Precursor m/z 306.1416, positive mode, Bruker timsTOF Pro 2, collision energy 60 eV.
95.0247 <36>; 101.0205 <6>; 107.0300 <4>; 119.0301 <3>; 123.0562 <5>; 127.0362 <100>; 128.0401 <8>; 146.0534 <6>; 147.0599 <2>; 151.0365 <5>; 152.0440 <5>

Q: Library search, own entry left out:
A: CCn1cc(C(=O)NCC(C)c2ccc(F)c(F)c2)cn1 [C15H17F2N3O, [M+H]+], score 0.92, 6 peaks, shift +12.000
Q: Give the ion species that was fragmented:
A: [M+H]+
Q: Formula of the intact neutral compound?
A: C16H17F2N3O
Q: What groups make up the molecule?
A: amide; benzene ring; pyrazole; aryl fluoride
Q: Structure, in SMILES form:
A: n1(CC)cc(C(=O)NC(c2cc(F)ccc2F)C2CC2)cn1
